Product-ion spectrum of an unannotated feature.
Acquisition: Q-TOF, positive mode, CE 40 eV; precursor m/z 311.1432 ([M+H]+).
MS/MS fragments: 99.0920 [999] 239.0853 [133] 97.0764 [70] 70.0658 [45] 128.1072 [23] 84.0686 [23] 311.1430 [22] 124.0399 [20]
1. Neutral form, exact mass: 310.1351
2. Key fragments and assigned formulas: 239.0853 C11H15N2O2S+, 99.0920 C5H11N2+, 97.0764 C5H9N2+, 70.0658 C4H8N+
3. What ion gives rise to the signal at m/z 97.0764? C5H9N2+
4. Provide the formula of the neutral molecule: C15H22N2O3S
5. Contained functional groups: tertiary amine; sulfonamide; benzene ring; piperazine
6. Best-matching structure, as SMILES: O=S(=O)(c1ccccc1)N1CCN(CC2CCOC2)CC1
